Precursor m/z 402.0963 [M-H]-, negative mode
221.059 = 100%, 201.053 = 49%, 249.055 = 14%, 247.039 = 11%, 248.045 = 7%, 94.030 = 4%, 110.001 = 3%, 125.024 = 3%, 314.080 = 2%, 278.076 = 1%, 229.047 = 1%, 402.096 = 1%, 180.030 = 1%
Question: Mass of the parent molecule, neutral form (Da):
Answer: 403.1031
Question: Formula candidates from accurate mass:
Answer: C16H22FN3O4S2 (0.0 ppm), C21H16F3NO4 (+1.1 ppm), C17H15F2N7OS (+2.2 ppm), C9H19F6N7S2 (-2.9 ppm), C19H18FN3O4S (+8.4 ppm); 172 CHNOPSFCl formulas within 10 ppm
Question: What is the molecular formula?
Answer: C21H16F3NO4
Question: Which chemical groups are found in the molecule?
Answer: ester, amide, methoxy, benzene ring, furan, trifluoromethyl
Question: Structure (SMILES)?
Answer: COC(=O)c1ccc(CNC(=O)c2ccccc2-c2ccc(C(F)(F)F)cc2)o1
Question: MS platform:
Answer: Bruker timsTOF Pro 2
Question: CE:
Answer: 40 eV
Question: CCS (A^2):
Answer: 195.0
